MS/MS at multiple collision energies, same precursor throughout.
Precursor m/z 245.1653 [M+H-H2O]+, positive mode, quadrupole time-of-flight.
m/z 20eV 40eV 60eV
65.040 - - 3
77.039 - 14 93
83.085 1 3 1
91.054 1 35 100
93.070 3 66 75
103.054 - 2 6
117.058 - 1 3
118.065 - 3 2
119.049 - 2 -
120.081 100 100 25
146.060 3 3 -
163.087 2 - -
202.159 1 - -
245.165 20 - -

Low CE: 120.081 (C8H10N+) most intense. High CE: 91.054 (C7H7+) most intense.
Fragments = 120.081 C8H10N+; 93.070 C7H9+; 91.054 C7H7+; 77.039 C6H5+
Formula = C15H22N2O2
Name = 3-(cyclopentylmethyl)-1-{[2-(hydroxymethyl)phenyl]methyl}urea
Smiles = C1CCCC1CNC(=O)NCc1ccccc1CO
